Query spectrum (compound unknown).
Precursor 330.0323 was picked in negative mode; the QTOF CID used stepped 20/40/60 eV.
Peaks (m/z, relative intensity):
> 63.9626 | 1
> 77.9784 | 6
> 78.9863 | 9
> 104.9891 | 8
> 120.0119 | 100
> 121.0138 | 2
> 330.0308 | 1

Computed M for [M-H]-: 330.0323 + 1.0073 = 331.0396
Mass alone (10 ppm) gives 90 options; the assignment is C12H14ClN3O4S, error +0.7 ppm, RDBE 7.
Going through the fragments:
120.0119 C3H6NO2S-, loss of C9H7ClN2O2
104.9891 C2H3NO2S-, loss of C10H10ClN2O2
78.9863 CH3O2S-, loss of C11H10ClN3O2
77.9784 CH2O2S-, loss of C11H11ClN3O2
Fragments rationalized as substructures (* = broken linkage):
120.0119 *C(C)NS(C)(=O)=O
78.9863 *S(C)(=O)=O
77.9784 *S(C)(=O)=O
Structure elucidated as COc1c(Cl)cccc1-c1noc(C(C)NS(C)(=O)=O)n1; its formula is C12H14ClN3O4S.
